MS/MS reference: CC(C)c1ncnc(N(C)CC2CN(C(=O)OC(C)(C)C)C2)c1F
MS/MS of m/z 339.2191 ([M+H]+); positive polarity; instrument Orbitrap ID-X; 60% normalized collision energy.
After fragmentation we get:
Intense (above 30% of base peak): 182.1089 [C9H13FN3+] 210.1403 [C11H17FN3+] 239.1669 [C12H20FN4+]
Moderate (5-30%): 70.0650 [C4H8N+] 141.0822 [C7H10FN2+] 167.0853 168.0933 [C8H11FN3+] 170.1089 [C8H13FN3+] 219.1606 [C12H19N4+] 265.1462 [C13H18FN4O+]
Faint (below 5%): 41.0386 [C3H5+] 44.0495 [C2H6N+] 56.0494 [C3H6N+] 222.1404 [C12H17FN3+] 224.1431 283.1575 [C13H20FN4O2+]
